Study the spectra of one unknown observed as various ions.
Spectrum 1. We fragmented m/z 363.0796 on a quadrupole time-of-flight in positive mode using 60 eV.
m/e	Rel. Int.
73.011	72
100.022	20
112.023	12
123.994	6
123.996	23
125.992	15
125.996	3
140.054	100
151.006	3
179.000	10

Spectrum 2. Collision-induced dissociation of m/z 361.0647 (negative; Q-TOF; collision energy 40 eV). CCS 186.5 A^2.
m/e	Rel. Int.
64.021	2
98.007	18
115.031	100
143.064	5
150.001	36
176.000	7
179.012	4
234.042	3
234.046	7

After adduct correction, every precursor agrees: 362.0723 from 363.0796 as [M+H]+, 362.0720 from 361.0647 as [M-H]-.
1. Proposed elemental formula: C15H15ClN6OS
2. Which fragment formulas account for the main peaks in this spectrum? from the [M-H]- precursor, 179.012 C7H4ClN4-; 150.001 C7H4NOS-; 98.007 C4H4NS-
3. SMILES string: Cc1cnc(C(C)(C)NC(=O)c2ccc(-n3cnnn3)cc2Cl)s1
